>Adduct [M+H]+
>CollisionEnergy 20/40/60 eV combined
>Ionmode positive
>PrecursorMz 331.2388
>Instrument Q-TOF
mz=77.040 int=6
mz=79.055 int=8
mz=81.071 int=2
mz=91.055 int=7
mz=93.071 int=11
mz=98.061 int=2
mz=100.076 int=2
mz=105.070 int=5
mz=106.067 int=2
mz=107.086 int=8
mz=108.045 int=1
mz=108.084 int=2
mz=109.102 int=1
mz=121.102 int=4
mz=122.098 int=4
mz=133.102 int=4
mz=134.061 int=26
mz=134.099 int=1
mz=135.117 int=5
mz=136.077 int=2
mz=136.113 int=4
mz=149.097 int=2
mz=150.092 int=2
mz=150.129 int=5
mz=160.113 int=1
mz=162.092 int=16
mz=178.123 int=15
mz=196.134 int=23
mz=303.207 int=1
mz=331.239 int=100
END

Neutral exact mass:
330.2307
Possible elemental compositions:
C20H30N2O2 (+2.4 ppm), C10H28F2N8O2 (+3.6 ppm), C15H31ClN6 (+5.0 ppm), C25H30 (-9.8 ppm); 14 CHNOPSFCl formulas within 10 ppm
Empirical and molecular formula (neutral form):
C20H30N2O2
Output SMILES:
Cn1ccc(C(=O)N2CCC3(CCC(O)CC3)CC2)c1C1CCC1
Give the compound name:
3-(2-cyclobutyl-1-methyl-1H-pyrrole-3-carbonyl)-3-azaspiro[5.5]undecan-9-ol
